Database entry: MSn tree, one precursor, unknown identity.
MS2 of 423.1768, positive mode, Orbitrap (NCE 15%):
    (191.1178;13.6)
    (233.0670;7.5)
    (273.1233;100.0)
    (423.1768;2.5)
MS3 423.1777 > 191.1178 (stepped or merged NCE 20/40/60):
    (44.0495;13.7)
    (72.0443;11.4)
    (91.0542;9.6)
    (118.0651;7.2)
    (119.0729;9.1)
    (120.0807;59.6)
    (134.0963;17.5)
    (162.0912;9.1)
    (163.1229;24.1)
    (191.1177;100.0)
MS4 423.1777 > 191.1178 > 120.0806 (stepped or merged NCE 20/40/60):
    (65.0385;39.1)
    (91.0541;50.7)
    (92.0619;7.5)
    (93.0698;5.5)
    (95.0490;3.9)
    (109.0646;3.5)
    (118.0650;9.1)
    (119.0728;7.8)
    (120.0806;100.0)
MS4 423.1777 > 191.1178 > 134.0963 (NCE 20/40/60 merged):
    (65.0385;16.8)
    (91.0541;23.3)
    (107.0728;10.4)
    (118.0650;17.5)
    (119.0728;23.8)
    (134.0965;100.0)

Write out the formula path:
C21H23N6O4+ -(C10H8N4O3)-> C11H15N2O+ -(C3H5NO)-> C8H10N+
C21H23N6O4+ -(C10H8N4O3)-> C11H15N2O+ -(C2H3NO)-> C9H12N+
{"adduct": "[M+H]+", "formula": "C21H22N6O4", "smiles": "Cc1ccc(N2CCN(C(=O)CCC(=O)Nc3ccc4[nH]c(=O)[nH]c4n3)CC2=O)cc1"}
